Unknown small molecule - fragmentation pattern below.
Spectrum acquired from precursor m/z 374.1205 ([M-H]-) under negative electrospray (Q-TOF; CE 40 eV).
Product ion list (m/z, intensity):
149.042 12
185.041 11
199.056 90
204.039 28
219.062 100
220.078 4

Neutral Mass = 375.1282
Formula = C20H19F2NO4
Groups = carboxylic acid, amide, methoxy, benzene ring, piperidine, aryl fluoride
Smiles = COc1ccc(-c2ccc(C(=O)N3CCC(C(=O)O)CC3)c(F)c2)c(F)c1
